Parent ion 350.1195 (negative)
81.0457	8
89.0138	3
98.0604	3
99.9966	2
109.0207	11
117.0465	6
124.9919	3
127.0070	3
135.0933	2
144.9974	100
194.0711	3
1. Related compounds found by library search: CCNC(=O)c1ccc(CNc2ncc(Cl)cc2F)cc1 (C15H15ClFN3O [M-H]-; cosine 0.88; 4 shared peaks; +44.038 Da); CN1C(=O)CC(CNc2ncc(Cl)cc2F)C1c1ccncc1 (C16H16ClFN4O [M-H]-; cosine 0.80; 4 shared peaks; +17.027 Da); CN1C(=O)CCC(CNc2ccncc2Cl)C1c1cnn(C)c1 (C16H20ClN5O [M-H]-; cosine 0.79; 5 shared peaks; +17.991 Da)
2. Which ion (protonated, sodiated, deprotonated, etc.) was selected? [M-H]-
3. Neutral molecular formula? C16H19ClFN5O
4. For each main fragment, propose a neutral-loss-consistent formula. 144.9974 C5H3ClFN2-, 109.0207 C5H2FN2-, 89.0138 C5HN2-, 81.0457 C4H5N2-
5. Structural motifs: lactam; pyridine; pyrazole; aryl fluoride; aryl chloride
6. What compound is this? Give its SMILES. CN1C(=O)CCC(CNc2ncc(Cl)cc2F)C1c1cnn(C)c1
7. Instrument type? Bruker timsTOF Pro 2
8. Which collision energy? 60 eV
9. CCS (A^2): 182.3
